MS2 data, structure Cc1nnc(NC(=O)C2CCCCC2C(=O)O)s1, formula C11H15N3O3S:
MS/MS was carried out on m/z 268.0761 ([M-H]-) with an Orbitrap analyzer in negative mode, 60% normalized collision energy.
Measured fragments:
72.987 = 100%, 57.976 = 95%, 114.013 = 78% [C3H4N3S-], 41.014 = 34%, 109.066 = 23% [C7H9O-], 40.007 = 9%, 153.056 = 7% [C8H9O3-], 71.991 = 4%, 80.025 = 3%, 151.088 = 3%, 45.976 = 2%
